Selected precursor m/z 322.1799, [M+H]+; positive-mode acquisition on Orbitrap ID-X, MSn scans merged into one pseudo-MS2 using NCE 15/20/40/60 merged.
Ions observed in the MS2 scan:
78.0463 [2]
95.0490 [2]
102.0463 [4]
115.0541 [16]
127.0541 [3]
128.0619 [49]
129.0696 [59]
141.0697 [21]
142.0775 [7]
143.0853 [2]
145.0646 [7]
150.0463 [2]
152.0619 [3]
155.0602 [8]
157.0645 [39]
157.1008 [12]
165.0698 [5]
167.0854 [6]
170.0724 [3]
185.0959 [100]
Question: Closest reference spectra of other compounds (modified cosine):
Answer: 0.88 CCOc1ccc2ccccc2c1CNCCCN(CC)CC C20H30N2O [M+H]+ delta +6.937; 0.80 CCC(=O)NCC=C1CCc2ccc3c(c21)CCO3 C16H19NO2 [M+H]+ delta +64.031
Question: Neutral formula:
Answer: C21H23NO2
Question: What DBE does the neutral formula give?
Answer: 11
Question: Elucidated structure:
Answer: CCOc1ccc2ccccc2c1CNCC(O)c1ccccc1
